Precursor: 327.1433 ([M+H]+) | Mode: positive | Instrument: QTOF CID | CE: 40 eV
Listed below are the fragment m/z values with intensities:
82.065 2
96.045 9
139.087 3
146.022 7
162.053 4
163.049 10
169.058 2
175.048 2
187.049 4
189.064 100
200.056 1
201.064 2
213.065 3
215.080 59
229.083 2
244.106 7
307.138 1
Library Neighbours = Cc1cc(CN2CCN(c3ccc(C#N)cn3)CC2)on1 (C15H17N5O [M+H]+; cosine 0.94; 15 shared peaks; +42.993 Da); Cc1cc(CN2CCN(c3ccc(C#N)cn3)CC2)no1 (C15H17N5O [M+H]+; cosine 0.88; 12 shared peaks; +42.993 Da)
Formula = C15H17F3N4O
Precursor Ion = C15H18F3N4O+
Smiles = Cc1cc(CN2CCN(c3ccc(C(F)(F)F)cn3)CC2)on1
Name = 1-[(3-methyl-1,2-oxazol-5-yl)methyl]-4-[5-(trifluoromethyl)pyridin-2-yl]piperazine
